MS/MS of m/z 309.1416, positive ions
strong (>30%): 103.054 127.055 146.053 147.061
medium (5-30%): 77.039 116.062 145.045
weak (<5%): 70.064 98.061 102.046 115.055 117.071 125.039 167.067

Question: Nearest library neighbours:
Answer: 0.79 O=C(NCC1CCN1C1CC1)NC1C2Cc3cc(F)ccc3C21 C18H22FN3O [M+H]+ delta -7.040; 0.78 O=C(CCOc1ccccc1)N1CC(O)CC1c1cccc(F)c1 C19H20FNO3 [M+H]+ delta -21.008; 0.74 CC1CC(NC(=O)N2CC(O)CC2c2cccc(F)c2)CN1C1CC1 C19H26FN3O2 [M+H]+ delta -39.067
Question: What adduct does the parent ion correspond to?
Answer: [M+H]+
Question: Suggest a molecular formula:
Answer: C16H18F2N2O2
Question: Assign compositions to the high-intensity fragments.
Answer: 167.067 C10H9F2+, 147.061 C10H8F+, 146.053 C10H7F+, 145.045 C7H7F2O+, 127.055 C10H7+, 116.062 C9H8+, 103.054 C8H7+, 77.039 C6H5+
Question: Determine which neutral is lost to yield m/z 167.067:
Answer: C6H10N2O2
Question: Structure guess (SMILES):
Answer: NC(=O)C1CCN(C(=O)C2(c3ccccc3)CC(F)(F)C2)C1
Question: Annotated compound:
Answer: 1-(3,3-difluoro-1-phenylcyclobutanecarbonyl)pyrrolidine-3-carboxamide
Question: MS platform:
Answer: Bruker timsTOF Pro 2
Question: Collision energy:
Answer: 60 eV
Question: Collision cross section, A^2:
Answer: 164.9
